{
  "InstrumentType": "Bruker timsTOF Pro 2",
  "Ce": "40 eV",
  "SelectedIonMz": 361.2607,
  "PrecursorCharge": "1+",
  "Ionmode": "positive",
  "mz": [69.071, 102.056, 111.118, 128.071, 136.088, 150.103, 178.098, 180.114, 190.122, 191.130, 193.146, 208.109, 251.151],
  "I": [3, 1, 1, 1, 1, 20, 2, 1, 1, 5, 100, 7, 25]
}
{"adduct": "[M+H]+", "formula": "C20H32N4O2", "smiles": "CCC1CCCCC1OCC(=O)N1CCN(c2cc(C3CC3)n[nH]2)CC1", "name": "1-[4-(3-cyclopropyl-1H-pyrazol-5-yl)piperazin-1-yl]-2-[(2-ethylcyclohexyl)oxy]ethan-1-one"}
